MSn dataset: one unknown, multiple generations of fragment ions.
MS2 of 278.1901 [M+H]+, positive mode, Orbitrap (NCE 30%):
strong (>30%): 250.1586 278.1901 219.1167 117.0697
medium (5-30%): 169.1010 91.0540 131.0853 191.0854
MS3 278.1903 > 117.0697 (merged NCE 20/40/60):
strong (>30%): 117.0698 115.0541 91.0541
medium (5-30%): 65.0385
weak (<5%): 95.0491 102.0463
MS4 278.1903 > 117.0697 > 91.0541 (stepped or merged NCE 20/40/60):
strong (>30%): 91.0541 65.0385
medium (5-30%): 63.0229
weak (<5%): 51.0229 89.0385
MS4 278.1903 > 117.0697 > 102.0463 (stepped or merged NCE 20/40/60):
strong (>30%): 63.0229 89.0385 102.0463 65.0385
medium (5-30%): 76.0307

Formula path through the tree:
C20H24N+ -(C11H15N)-> C9H9+ -(C2H2)-> C7H7+
C20H24N+ -(C11H15N)-> C9H9+ -(CH3)-> C8H6+
What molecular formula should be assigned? C20H23N. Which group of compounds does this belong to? Anthracenes. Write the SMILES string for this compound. CNCCCC12CCC(c3ccccc31)c1ccccc12. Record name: maprotiline.
